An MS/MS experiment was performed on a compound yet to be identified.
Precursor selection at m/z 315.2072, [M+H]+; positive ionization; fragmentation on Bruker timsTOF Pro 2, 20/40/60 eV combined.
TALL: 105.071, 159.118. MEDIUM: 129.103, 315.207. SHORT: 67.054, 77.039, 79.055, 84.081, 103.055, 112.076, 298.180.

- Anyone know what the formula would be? C19H26N2O2
- Which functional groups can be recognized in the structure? amide; benzene ring; piperidine
- Tentative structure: c1c(C)cccc1C1(C(=O)N2CCCC(C(N)=O)C2)CCCC1
- What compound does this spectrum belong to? 1-[1-(3-methylphenyl)cyclopentanecarbonyl]piperidine-3-carboxamide
